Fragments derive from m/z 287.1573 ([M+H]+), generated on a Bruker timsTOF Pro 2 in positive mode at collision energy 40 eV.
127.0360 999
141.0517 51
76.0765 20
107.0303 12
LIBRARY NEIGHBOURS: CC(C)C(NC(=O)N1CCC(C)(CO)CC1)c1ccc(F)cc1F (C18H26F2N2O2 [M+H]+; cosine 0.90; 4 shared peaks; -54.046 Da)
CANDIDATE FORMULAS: C14H20F2N2O2 (+2.6 ppm), C12H25F2O3P (-3.2 ppm), C16H27ClS (-7.6 ppm); 20 CHNOPSFCl formulas within 10 ppm
FORMULA: C14H20F2N2O2
SMILES: Fc1cc(F)ccc1C(NC(=O)NCC(C)O)C(C)C
